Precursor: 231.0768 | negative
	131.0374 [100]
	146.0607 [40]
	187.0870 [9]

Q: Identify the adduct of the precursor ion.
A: [M-H]-
Q: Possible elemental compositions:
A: C8H16F3O2P (+0.3 ppm), C6H13N6O2P (+1.4 ppm), C12H12N2O3 (-3.1 ppm); 8 CHNOPSFCl formulas within 5 ppm
Q: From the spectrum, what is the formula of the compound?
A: C12H12N2O3
Q: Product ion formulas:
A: 187.0870 C11H11N2O-
Q: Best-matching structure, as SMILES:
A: COc1ccc(-n2nc(C(=O)O)cc2C)cc1
Q: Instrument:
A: Orbitrap ID-X, MSn scans merged into one pseudo-MS2
Q: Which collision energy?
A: merged NCE 15/20/40/60
